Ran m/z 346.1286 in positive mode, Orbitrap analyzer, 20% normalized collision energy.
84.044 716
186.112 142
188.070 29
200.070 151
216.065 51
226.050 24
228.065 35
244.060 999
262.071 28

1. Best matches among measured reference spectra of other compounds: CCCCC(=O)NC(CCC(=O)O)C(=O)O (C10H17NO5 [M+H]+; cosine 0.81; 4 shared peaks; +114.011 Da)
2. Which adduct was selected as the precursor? [M+H]+
3. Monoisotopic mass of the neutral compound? 345.1212
4. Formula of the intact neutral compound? C18H19NO6
5. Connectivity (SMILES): CC1=C(C(=O)OCC2CCCO2)C2(O)C(=O)c3ccccc3C2(O)N1
